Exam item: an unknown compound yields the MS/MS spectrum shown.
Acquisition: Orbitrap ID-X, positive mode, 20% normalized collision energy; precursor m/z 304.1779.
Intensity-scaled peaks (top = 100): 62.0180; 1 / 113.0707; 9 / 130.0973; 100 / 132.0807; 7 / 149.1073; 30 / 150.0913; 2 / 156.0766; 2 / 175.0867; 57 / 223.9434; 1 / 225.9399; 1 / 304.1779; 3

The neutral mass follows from [M+H]+ as 304.1779 - 1.0073 = 303.1706 Da.
My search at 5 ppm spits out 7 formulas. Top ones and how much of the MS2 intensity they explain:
C12H22FN5O3 -0.1 ppm, 68%
C13H26N3O3P -1.8 ppm, 68%
C15H21N5O2 +3.6 ppm, 99%
Record: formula C15H21N5O2; mass accuracy +3.6 ppm; RDBE 8; chosen by fragment support.
Diagnostic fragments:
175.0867 C10H11N2O+, loss of C5H11N3O
149.1073 C9H13N2+, loss of C6H9N3O2
132.0807 C9H10N+, loss of C6H12N4O2
130.0973 C5H12N3O+, loss of C10H10N2O
113.0707 C5H9N2O+, loss of C10H13N3O
This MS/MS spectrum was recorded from O=C(NCCN1CCNC1=O)NC1CCCc2cccnc21, which has the formula C15H21N5O2.
